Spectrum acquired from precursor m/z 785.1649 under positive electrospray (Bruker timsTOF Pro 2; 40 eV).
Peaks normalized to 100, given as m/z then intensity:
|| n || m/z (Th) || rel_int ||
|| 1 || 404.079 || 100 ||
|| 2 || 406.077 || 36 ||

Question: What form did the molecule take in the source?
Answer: [2M+Na]+
Question: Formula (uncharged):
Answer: C20H16ClN3O3
Question: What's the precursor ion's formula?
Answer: C40H32Cl2N6NaO6+
